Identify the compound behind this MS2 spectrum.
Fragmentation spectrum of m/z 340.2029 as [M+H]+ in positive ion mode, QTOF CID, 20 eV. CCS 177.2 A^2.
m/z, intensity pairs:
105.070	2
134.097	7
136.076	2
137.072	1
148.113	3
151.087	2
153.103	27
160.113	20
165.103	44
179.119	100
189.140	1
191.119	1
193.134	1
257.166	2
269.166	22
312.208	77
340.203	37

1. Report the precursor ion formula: C20H26N3O2+
2. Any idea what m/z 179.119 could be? C10H15N2O+
3. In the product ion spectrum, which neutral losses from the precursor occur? CO (carbon monoxide) to 312.208
4. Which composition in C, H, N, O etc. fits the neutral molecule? C20H25N3O2
5. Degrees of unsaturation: 10
6. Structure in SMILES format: CCOc1cccc(CN2CCCNC(=O)C2Cc2ccccc2)n1
